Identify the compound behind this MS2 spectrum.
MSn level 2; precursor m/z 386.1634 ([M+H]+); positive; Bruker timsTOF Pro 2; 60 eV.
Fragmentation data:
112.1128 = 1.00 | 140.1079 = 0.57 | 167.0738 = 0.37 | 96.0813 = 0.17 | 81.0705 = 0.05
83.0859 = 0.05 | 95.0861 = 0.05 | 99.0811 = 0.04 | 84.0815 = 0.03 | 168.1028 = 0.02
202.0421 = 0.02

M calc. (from [M+H]+): 386.1634 - 1.0073 = 385.1561 Da
Taking C21H24ClN3O2 from the 84 candidates at 10 ppm (+1.1 ppm error, RDBE 11).
Interpreting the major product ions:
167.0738 C12H9N+, loss of C9H16ClN2O2
140.1079 C8H14NO+, loss of C13H11ClN2O
112.1128 C7H14N+, loss of C14H11ClN2O2
96.0813 C6H10N+, loss of C15H15ClN2O2
95.0861 C7H11+, loss of C14H14ClN3O2
83.0859 C6H11+, loss of C15H14ClN3O2
81.0705 C6H9+, loss of C15H16ClN3O2
Bond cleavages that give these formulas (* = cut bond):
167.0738 *c1cccc(C(*)c2ccccn2)c1
140.1079 *CN1CCCCCCC1=O
83.0859 *CCCCCC*
81.0705 *CCCCCC*
The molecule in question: N-[(3-chlorophenyl)(pyridin-2-yl)methyl]-2-(2-oxoazocan-1-yl)acetamide (C21H24ClN3O2), SMILES O=C(CN1CCCCCCC1=O)NC(c1cccc(Cl)c1)c1ccccn1.
